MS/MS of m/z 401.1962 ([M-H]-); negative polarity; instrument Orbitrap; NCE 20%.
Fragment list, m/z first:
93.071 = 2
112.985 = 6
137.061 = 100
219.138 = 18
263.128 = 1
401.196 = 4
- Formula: C23H30O6
- Metabolite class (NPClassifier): Terpenoids / Sesquiterpenoids / Drimane sesquiterpenoids
- Proposed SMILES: CC=CC=CC=CC(=O)OC1C=C(C=O)C(O)(C(=O)O)C2(C)CCCC(C)(C)C12
- What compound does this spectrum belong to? Ustusoic acid B
- Which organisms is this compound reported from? Aspergillus ustus
